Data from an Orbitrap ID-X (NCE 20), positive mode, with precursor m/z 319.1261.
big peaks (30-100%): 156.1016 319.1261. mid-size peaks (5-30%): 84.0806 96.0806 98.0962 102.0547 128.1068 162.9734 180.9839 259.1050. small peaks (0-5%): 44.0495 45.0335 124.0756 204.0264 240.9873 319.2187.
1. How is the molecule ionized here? [M+H]+
2. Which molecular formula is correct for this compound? C14H17F3N2O3
3. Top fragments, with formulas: 156.1016 C8H14NO2+; 128.1068 C7H14NO+; 102.0547 C4H8NO2+
4. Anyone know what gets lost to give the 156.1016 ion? C6H4F3NO
5. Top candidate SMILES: COCC(=O)N1CCC(COc2cccc(C(F)(F)F)n2)C1
6. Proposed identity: 2-methoxy-1-[3-({[6-(trifluoromethyl)pyridin-2-yl]oxy}methyl)pyrrolidin-1-yl]ethan-1-one
